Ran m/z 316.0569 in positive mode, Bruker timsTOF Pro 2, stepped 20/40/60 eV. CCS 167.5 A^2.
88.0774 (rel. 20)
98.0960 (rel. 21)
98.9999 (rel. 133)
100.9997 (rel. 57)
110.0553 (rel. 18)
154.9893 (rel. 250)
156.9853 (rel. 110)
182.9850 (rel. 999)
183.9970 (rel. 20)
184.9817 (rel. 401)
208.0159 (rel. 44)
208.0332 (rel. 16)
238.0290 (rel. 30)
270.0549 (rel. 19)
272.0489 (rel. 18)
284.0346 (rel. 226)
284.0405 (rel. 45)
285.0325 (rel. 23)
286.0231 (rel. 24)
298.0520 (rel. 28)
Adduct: [M+H]+
Formula: C13H14ClNO6
Rdbe: 7
Groups: carboxylic acid; amide; methoxy; benzene ring; aryl chloride
Smiles: C1Oc2cc(C(=O)NC(CCOC)C(=O)O)cc(Cl)c2O1
Name: 2-[(7-chloro-1,3-dioxaindan-5-yl)formamido]-4-methoxybutanoic acid
